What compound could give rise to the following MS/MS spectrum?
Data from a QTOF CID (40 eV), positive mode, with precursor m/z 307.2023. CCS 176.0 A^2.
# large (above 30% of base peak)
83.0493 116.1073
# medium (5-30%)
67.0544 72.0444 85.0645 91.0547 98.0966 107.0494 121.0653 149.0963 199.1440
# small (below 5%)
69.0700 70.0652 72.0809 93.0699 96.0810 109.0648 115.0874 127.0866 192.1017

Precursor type [M+H]+; M(neutral) = 307.2023 - 1.0073 = 306.1950 Da.
10 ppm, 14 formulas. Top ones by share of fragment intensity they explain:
C10H26N8OS 0.0 ppm, 84%
C17H26N2O3 +2.2 ppm, 100%
C11H27N6O2P +5.6 ppm, 83%
C10H23FN8O2 +7.3 ppm, 84%
C12H24F2N6O -9.6 ppm, 83%
Note: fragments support C17H26N2O3 best. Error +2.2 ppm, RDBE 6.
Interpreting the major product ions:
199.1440 C10H19N2O2+, loss of C7H8O
121.0653 C8H9O+, loss of C9H18N2O2
116.1073 C6H14NO+, loss of C11H13NO2
83.0493 C5H7O+, loss of C12H20N2O2
67.0544 C5H7+, loss of C12H20N2O3
Rough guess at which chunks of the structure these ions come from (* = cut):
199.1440 *CC(C)NC(=O)N(C)CC1CCOC1
121.0653 *COc1ccc(C)cc1
116.1073 *N(C)CC1CCOC1
83.0493 *CC1CCOC1
Correct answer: Cc1ccc(OCC(C)NC(=O)N(C)CC2CCOC2)cc1 with formula C17H26N2O3
